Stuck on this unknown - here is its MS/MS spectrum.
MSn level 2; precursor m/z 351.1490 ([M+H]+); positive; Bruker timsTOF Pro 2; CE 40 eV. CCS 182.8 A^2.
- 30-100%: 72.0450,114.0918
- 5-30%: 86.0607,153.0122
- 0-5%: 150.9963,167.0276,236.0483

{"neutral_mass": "350.1413", "precursor_ion": "C16H23N4O3S+", "formula": "C16H22N4O3S", "rdbe": "8", "smiles": "CCN(C(=O)N1CCOCC1c1nnc(-c2cccs2)o1)C(C)C"}
